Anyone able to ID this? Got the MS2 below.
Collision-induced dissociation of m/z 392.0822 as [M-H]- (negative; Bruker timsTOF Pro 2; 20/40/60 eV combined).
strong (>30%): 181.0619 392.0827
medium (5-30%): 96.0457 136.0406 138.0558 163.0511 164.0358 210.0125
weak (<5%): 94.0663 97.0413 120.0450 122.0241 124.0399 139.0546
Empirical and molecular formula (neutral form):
C18H17ClFN3O4
Annotated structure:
Cc1cc(O)cc(=O)n1CC(=O)NC1CC(=O)N(c2ccc(Cl)c(F)c2)C1
